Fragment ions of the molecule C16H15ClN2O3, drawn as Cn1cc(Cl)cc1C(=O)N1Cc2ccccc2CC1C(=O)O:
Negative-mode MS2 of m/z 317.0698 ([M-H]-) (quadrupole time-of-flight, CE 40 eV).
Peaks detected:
99.997[3] C4H3ClN-
114.012[100] C5H5ClN-
130.066[7] C9H8N-
156.044[3]
158.061[30] C10H8NO-
273.078[3] C15H14ClN2O-
Collision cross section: 174.5
